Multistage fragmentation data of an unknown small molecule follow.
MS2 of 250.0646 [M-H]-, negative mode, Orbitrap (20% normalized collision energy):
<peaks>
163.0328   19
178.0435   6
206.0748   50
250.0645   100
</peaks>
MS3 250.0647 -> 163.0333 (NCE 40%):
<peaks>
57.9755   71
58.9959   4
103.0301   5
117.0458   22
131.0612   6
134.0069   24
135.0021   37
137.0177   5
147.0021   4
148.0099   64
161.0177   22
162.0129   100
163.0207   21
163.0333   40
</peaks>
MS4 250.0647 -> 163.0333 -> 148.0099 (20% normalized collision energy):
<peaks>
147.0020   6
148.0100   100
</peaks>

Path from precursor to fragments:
C11H12N3O2S- -(C3H5NO2)-> C8H7N2S- -(CH3)-> C7H4N2S-
1. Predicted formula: C11H13N3O2S
2. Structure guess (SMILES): Cc1c(C)sc2ncnc(NC(C)C(=O)O)c12
